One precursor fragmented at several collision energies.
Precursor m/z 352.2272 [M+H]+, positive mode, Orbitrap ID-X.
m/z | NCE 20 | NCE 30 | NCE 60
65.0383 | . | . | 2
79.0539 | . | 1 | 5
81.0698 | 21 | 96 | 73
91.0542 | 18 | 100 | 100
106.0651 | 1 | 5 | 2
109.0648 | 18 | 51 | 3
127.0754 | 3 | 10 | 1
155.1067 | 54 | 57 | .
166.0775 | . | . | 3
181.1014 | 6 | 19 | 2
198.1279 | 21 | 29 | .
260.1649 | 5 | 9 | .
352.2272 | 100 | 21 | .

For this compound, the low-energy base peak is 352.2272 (C23H30NO2+) and the high-energy base peak is 91.0542 (C7H7+).
{"fragments": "198.1279 C14H16N+, 181.1014 C14H13+, 155.1067 C9H15O2+, 109.0648 C7H9O+, 91.0542 C7H7+, 81.0698 C6H9+", "formula": "C23H29NO2", "smiles": "CCOC(=O)C1CCC(N(Cc2ccccc2)Cc2ccccc2)CC1"}
